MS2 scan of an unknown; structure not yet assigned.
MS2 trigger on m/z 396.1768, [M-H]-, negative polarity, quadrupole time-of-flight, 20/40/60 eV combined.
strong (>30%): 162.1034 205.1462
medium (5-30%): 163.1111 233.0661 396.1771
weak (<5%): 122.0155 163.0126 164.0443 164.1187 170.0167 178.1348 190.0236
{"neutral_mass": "397.1838", "precursor_ion": "C17H21F3N7O-", "formula": "C17H22F3N7O", "rdbe": "9", "groups": "urea; pyrazole; trifluoromethyl", "smiles": "CC1c2nnc(C3CCCC3)n2CCN1C(=O)Nc1cnn(CC(F)(F)F)c1"}
